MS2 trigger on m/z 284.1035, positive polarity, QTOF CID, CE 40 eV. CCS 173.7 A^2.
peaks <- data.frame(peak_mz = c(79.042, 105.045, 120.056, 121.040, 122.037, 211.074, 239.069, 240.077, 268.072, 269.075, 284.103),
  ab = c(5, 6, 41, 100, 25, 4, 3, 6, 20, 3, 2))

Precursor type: [M+H]+
Candidate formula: C15H13N3O3
Elucidated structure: COc1ccc(-c2nc(-c3ccncc3)no2)cc1OC
